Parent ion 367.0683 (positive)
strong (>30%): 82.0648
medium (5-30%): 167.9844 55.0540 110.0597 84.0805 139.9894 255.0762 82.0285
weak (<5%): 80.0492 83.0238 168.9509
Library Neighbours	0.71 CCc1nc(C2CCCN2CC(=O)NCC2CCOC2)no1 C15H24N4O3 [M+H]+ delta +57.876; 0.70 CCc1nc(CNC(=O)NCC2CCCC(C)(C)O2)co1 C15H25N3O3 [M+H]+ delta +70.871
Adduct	[M+H]+
Formula	C16H15ClN2O6
Fragments	167.9844 C7H3ClNO2+, 82.0648 C5H8N+, 55.0540 C4H7+
Smiles	COC(=O)C1CCN2C(=O)N(c3cc4c(cc3Cl)OCO4)C(=O)C2C1
Instrument	Orbitrap ID-X
Collision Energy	NCE 60%
